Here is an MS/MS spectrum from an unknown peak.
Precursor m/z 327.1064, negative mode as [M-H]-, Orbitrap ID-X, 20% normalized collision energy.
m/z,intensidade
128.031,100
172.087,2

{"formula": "C17H14F2N4O", "smiles": "Cn1ncc(NC(=O)Nc2ccc(F)cc2F)c1-c1ccccc1"}
